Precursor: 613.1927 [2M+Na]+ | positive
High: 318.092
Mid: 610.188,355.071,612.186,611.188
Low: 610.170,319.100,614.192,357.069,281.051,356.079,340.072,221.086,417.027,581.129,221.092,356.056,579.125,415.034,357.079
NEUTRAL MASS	295.1020
FORMULA	C15H15F2NO3
RDBE	8
INSTRUMENT	Bruker timsTOF Pro 2
COLLISION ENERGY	20 eV
CCS	229.9
